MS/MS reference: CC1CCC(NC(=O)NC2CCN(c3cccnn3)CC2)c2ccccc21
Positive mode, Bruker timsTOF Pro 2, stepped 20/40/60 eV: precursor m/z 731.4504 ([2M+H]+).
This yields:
+++ (>30%) at m/z 222.1381; 366.2291 [C21H28N5O+].
++ (5-30%) at m/z 145.1058; 205.1049; 206.1054 [C9H12N5O+].
CCS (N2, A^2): 260.0
